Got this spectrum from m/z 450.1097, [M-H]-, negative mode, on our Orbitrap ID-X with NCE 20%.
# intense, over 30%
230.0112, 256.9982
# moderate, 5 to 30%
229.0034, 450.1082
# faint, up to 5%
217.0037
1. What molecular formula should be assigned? C21H20F3N3O3S
2. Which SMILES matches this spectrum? COc1cc2c(cc1OC)CN(C(=O)CSc1nc(C)cc(C(F)(F)F)c1C#N)CC2
